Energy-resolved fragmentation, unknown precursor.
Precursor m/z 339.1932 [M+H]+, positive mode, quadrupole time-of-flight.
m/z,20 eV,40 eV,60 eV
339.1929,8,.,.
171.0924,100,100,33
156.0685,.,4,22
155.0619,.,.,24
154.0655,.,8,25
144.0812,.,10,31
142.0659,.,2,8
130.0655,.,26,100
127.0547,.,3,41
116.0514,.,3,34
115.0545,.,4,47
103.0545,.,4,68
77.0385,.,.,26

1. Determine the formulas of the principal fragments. 171.0924 C11H11N2+, 156.0685 C10H8N2+, 155.0619 C10H7N2+, 154.0655 C11H8N+, 77.0385 C6H5+
2. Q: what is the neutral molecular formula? C18H22N6O
3. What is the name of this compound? 4-[(3S,4S)-4-methoxy-1-[(1-methyl-3-phenyl-1H-pyrazol-4-yl)methyl]pyrrolidin-3-yl]-1H-1,2,3-triazole
4. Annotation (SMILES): n1n[nH]cc1C1CN(Cc2cn(C)nc2-c2ccccc2)CC1OC
